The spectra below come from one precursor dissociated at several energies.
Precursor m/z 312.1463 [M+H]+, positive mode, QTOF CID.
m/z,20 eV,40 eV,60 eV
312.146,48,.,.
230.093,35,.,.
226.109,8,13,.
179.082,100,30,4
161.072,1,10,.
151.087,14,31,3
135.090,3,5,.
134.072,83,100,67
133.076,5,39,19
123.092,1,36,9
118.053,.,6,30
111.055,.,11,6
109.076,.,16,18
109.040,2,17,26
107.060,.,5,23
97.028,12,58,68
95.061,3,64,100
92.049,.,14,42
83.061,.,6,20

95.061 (C5H7N2+) becomes the base peak at high energy, while 179.082 (C9H11N2O2+) holds that role at low energy.
{"fragments": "230.093 C12H12N3O2+, 226.109 C12H12N5+, 179.082 C9H11N2O2+, 161.072 C9H9N2O+, 151.087 C8H11N2O+, 134.072 C7H8N3+, 133.076 C8H9N2+, 123.092 C7H11N2+", "formula": "C16H17N5O2", "smiles": "Cn1cc(C2OCCC2C(=O)Nc2n[nH]c3ccccc23)cn1"}
